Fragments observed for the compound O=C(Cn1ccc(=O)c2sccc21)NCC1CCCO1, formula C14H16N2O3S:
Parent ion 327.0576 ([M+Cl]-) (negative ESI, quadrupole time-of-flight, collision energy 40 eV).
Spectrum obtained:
#m/z (Th)	abundance
164.018	100
163.014	4
150.003	5
149.996	4
136.025	14
136.020	19
134.007	8
132.045	5
131.038	21
